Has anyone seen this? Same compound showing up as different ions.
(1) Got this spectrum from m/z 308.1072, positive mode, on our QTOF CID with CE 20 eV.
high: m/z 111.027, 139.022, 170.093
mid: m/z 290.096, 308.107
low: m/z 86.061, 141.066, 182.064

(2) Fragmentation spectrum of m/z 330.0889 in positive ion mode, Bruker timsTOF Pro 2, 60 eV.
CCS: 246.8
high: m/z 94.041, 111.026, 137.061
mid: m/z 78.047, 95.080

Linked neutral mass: 307.0999 from 308.1072 as [M+H]+, 307.0997 from 330.0889 as [M+Na]+
- Which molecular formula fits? C14H17N3O3S
- Assign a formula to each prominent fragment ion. from the [M+Na]+ precursor, 111.026 C6H7S+; 94.041 C4H4N3+
- Structure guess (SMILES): Cc1nnc(C2CN(C(=O)C(C)c3cccs3)CCO2)o1
